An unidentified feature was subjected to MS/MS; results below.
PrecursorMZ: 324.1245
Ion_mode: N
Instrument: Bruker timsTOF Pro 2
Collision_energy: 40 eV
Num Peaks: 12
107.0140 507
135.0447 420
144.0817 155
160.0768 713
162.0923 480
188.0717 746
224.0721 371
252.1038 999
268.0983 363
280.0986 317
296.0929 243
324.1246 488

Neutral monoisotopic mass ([M-H]-): 324.1245 + 1.0073 = 325.1318 Da
Q: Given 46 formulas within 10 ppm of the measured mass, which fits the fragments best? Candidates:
C12H19N7O2S -1.0 ppm, 100%
C19H19NO4 +1.1 ppm, 100%
C9H17F2N7O4 +2.4 ppm, 100%
C13H20N5O3P +4.3 ppm, 100%
C12H16FN7O3 +5.9 ppm, 100%
Fragment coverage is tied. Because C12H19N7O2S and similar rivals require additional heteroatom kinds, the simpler C19H19NO4 is chosen (+1.1 ppm; RDBE 11).
Fragment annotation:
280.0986 C17H14NO3-, loss of C2H4O
268.0983 C16H14NO3-, loss of C3H4O
252.1038 C16H14NO2-, loss of C3H4O2
224.0721 C14H10NO2-, loss of C5H8O2
188.0717 C11H10NO2-, loss of C8H8O2
162.0923 C10H12NO-, loss of C9H6O3
160.0768 C10H10NO-, loss of C9H8O3
135.0447 C8H7O2-, loss of C11H11NO2
107.0140 C6H3O2-, loss of C13H15NO2
The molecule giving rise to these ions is O=C(c1ccc2c(c1)OCCO2)N1CCC(C)c2cccc(O)c21 (C19H19NO4).
